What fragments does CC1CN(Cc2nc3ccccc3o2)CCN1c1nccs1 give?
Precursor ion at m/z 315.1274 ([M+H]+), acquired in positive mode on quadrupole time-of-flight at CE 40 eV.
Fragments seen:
#Ion m/z,INTENSITY,label
196.0912,75,C9H14N3S+
167.0643,19,C8H11N2S+
141.0488,78,C6H9N2S+
139.0328,23,C6H7N2S+
127.0330,100,C5H7N2S+
101.0175,18,C3H5N2S+
96.0812,100,C6H10N+
94.0654,19,C6H8N+
CCS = 174.5
